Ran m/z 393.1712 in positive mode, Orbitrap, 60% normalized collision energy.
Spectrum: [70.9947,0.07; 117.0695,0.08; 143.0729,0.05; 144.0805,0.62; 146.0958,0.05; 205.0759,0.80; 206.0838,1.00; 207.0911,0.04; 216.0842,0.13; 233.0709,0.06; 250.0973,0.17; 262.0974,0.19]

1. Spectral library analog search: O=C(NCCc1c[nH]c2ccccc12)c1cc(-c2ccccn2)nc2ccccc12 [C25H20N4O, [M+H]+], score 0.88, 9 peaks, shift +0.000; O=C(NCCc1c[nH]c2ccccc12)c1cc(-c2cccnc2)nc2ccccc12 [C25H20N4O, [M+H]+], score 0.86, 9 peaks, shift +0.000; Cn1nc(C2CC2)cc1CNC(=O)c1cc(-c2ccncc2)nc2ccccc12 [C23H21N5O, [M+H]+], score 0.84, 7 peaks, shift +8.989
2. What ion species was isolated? [M+H]+
3. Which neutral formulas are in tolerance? C12H27F3N6OS2 (-0.2 ppm), C25H20N4O (+0.5 ppm), C18H26F2O7 (-1.9 ppm), C12H25ClN10OS (+4.4 ppm), C16H27Cl2FN6 (-4.9 ppm); 63 CHNOPSFCl formulas within 5 ppm
4. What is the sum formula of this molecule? C25H20N4O
5. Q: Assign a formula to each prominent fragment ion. 262.0974 C16H12N3O+, 250.0973 C15H12N3O+, 233.0709 C15H9N2O+, 206.0838 C14H10N2+, 205.0759 C14H9N2+, 146.0958 C10H12N+, 144.0805 C10H10N+, 143.0729 C10H9N+
6. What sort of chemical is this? Organoheterocyclic compounds > Quinolines and derivatives > Quinoline carboxamides
7. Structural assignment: O=C(NCCc1c[nH]c2ccccc12)c1cc(-c2ccncc2)nc2ccccc12
